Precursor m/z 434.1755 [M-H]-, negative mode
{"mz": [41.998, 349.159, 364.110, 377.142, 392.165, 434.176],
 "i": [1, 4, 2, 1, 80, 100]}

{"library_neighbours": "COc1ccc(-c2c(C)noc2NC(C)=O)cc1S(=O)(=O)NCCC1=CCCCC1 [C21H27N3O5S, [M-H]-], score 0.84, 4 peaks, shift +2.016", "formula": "C21H29N3O5S", "smiles": "O=S(=O)(NC1CCCCCC1)c1cc(-c2c(CC)noc2NC(C)=O)ccc1OC", "name": "N-{4-[3-(CYCLOHEPTYLSULFAMOYL)-4-METHOXYPHENYL]-3-ETHYL-1,2-OXAZOL-5-YL}ACETAMIDE", "instrument": "Orbitrap ID-X", "collision_energy": "NCE 20%"}
